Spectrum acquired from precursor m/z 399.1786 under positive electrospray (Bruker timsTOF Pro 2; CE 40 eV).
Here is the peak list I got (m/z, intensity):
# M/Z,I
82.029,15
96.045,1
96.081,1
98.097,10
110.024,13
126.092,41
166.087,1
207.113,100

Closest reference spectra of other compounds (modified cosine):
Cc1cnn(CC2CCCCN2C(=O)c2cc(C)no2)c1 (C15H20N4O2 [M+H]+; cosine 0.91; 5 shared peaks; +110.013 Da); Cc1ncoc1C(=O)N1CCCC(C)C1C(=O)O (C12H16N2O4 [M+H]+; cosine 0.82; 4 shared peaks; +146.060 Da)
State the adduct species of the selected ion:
[M+H]+
Which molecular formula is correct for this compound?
C19H22N6O4
Canonical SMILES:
n1(CC2CCCCN2C(=O)c2cc(C)no2)cc(NC(=O)c2cc(C)no2)cn1
